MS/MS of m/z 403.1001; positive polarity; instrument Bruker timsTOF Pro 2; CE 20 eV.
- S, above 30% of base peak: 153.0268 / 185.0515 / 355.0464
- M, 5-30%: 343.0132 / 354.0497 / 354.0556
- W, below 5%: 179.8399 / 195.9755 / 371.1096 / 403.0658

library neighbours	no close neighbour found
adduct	[M+NH4]+
formula	C16H19NO6S2
fragments	354.0497 C15H16NO5S2+; 185.0515 C8H11NO2S+
smiles	COC(=O)c1c(NS(=O)(=O)c2cc(OC)cc(OC)c2)sc(C)c1C
